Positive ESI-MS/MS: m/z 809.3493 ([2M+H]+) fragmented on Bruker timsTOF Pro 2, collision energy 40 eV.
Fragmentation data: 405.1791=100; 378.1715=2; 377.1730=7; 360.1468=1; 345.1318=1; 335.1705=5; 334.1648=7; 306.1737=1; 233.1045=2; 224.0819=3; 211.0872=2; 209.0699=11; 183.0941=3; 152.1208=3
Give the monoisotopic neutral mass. 404.1709. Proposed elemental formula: C20H20N8O2. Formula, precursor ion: C40H41N16O4+. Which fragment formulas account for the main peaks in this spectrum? 405.1791 C20H21N8O2+. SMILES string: Cc1c(C(=O)N2CCCC(c3nc(=O)[nH][nH]3)C2)nnn1-c1cccc2cccnc12.
